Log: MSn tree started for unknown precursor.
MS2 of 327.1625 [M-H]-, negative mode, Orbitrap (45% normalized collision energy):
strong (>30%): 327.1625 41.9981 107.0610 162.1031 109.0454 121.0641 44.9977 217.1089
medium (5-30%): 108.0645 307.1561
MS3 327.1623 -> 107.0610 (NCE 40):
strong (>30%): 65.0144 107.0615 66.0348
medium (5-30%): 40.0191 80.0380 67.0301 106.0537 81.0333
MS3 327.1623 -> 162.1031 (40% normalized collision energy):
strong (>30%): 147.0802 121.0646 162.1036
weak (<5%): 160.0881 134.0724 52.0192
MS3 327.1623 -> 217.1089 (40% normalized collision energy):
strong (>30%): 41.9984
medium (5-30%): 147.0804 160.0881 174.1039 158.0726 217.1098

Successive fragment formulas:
C18H20FN4O- -(C12H13FN2O)-> C6H7N2-
C18H20FN4O- -(C9H8FNO)-> C9H12N3-
C18H20FN4O- -(C7H7F)-> C11H13N4O-
1. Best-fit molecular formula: C18H21FN4O
2. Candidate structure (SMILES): Cc1cccc(C(=O)N2CCCC(c3n[nH]c(C4CC4)n3)C2)c1F
3. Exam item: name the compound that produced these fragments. 3-(5-cyclopropyl-1H-1,2,4-triazol-3-yl)-1-(2-fluoro-3-methylbenzoyl)piperidine
